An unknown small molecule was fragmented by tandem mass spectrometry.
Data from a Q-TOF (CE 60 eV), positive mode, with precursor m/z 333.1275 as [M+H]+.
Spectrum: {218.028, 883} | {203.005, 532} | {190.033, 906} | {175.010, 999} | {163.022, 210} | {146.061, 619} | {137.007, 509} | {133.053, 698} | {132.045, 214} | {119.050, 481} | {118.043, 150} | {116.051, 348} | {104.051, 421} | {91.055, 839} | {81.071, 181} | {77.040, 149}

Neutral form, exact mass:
332.1195
Identify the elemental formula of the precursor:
C17H21N2O3S+
Label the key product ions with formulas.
218.028 C11H8NO2S+; 203.005 C10H5NO2S+; 190.033 C10H8NOS+; 175.010 C9H5NOS+; 104.051 C7H6N+; 91.055 C7H7+; 81.071 C6H9+; 77.040 C6H5+
Give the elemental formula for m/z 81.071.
C6H9+
The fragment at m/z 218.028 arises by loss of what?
C6H13NO
Do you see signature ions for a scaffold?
77.040 = phenyl
Composition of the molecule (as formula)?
C17H20N2O3S
Count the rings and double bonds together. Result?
9
Which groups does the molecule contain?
amide; alcohol; methoxy; benzene ring; thiazole
Please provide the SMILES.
COc1ccccc1-c1nc(C(=O)NC2(CO)CCCC2)cs1
Record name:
N-[1-(hydroxymethyl)cyclopentyl]-2-(2-methoxyphenyl)-1,3-thiazole-4-carboxamide
